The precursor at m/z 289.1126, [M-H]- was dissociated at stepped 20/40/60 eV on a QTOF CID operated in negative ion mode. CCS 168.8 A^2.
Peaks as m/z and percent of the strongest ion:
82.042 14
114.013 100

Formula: C14H18N4OS
Fragments: 114.013 C3H4N3S-, 82.042 C3H4N3-
Rdbe: 8
Name: 2-[(4-methyl-4H-1,2,4-triazol-3-yl)sulfanyl]-N-(2-phenylethyl)propanamide
Smiles: CC(Sc1nncn1C)C(=O)NCCc1ccccc1
